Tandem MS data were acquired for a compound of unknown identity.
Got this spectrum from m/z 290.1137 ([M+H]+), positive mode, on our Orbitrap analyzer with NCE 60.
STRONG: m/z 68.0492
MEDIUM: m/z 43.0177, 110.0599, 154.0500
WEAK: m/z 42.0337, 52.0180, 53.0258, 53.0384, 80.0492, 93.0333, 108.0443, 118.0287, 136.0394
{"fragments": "136.0394 C7H6NO2+; 110.0599 C6H8NO+; 68.0492 C4H6N+; 43.0177 C2H3O+; 42.0337 C2H4N+", "formula": "C14H15N3O4", "rdbe": "9", "smiles": "c1(C)nc(C(=O)NCc2c(C)noc2C)ccc1C(=O)O"}
